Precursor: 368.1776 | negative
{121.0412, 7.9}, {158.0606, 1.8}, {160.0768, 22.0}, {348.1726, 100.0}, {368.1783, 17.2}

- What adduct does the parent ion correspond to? [M-H]-
- Formula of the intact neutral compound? C21H24FN3O2
- Can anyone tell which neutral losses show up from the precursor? FH (hydrogen fluoride) to 348.1726
- Enter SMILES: CC(Cc1ccccc1F)C(=O)NC1CCN(C(=O)c2ccncc2)CC1
- Compound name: 3-(2-fluorophenyl)-2-methyl-N-[1-(pyridine-4-carbonyl)piperidin-4-yl]propanamide
- Instrument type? Bruker timsTOF Pro 2
- CE: 20 eV
- Collision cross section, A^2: 192.9
